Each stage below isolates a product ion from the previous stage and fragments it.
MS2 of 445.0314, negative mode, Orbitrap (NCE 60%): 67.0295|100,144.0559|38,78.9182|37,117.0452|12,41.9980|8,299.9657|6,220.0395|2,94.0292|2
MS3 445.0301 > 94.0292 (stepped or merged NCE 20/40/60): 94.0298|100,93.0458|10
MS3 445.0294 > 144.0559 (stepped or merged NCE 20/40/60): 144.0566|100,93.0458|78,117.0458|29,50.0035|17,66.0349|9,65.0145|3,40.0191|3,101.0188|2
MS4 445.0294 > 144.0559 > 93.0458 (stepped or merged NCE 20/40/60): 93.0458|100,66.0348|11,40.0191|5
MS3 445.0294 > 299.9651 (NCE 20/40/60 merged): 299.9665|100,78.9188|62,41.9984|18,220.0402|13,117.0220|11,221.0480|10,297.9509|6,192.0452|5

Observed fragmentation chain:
C22H14BrN4O2- -(C14H8BrNO2)-> C8H6N3- -(C3HN)-> C5H5N2-
C22H14BrN4O2- -(C8H7N3)-> C14H7BrNO2-
Adduct: [M-H]-
Formula: C22H15BrN4O2
Smiles: c1cc(NC(=O)c2ccc(-n3cccn3)nc2)ccc1C(=O)c1ccc(Br)cc1
